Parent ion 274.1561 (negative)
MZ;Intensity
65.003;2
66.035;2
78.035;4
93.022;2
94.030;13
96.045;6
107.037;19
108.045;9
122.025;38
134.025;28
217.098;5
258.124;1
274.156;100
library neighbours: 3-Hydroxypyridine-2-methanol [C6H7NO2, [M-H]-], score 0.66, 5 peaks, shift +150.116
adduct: [M-H]-
candidate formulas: C15H21N3O2 (0.0 ppm), C10H22ClN7 (+3.1 ppm), C12H22FN3O3 (-4.2 ppm); 5 CHNOPSFCl formulas within 5 ppm
formula: C15H21N3O2
fragments: 134.025 C7H4NO2-, 108.045 C6H6NO-, 107.037 C6H5NO-, 96.045 C5H6NO-, 94.030 C5H4NO-
smiles: C1N(C)CC2CN(C(=O)Cc3cncc(O)c3)CC12C
instrument: Orbitrap ID-X, MSn scans merged into one pseudo-MS2
collision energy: merged NCE 20/40/60
